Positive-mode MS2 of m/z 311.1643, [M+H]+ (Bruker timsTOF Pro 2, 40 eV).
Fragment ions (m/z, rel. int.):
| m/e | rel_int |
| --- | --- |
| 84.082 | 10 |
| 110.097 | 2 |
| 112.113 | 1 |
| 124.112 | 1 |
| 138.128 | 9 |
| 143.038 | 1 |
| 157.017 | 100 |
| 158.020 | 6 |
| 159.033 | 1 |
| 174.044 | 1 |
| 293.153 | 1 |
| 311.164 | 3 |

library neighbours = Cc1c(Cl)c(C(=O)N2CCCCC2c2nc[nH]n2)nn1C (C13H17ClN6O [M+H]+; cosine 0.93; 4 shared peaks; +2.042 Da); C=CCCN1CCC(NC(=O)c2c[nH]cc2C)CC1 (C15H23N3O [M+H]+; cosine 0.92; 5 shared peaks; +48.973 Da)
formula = C15H23ClN4O
fragments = 157.017 C6H6ClN2O+, 138.128 C9H16N+, 84.082 C5H10N+
diagnostic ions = 84.082 = tetrahydropyridinium (piperidine type)
smiles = Cc1c(Cl)c(C(=O)N2CCCCC2C2CCNC2)nn1C
